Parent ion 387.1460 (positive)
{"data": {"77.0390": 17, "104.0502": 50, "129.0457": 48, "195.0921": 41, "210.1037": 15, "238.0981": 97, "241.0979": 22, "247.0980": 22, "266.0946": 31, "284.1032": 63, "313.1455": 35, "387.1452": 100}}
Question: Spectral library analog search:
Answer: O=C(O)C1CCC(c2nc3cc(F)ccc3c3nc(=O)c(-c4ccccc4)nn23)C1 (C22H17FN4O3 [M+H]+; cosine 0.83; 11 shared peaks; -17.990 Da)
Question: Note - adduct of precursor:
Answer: [M+H]+
Question: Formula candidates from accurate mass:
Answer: C16H24Cl2N6O (-0.4 ppm), C16H32Cl2N2S2 (+0.8 ppm), C22H18N4O3 (+2.2 ppm), C13H25Cl2FN6O2 (-3.3 ppm), C14H29Cl2N4O2P (-4.6 ppm); 124 CHNOPSFCl formulas within 10 ppm
Question: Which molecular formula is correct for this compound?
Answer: C22H18N4O3
Question: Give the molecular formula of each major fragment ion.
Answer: 313.1455 C20H17N4+, 247.0980 C15H11N4+, 77.0390 C6H5+
Question: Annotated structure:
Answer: O=C(O)C1CCC(c2nc3ccccc3c3nc(=O)c(-c4ccccc4)nn23)C1
Question: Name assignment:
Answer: 3-{2-oxo-3-phenyl-2H-[1,2,4]triazino[2,3-c]quinazolin-6-yl}cyclopentane-1-carboxylic acid
Question: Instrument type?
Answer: Bruker timsTOF Pro 2
Question: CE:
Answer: 40 eV
Question: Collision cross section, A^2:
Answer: 190.4
